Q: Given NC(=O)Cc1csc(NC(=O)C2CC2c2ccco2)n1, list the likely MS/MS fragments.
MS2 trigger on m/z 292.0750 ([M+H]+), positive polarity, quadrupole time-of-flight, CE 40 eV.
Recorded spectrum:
# >30%
77.0395 [C6H5+]; 79.0552 [C6H7+]; 107.0498 [C7H7O+]; 113.0174 [C4H5N2S+]
# 5-30%
135.0446 [C8H7O2+]; 141.0124 [C5H5N2OS+]; 158.0389 [C5H8N3OS+]
# <5%
81.0338 [C5H5O+]; 198.0337 [C7H8N3O2S+]; 219.0591 [C11H11N2OS+]
Collision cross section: 171.2
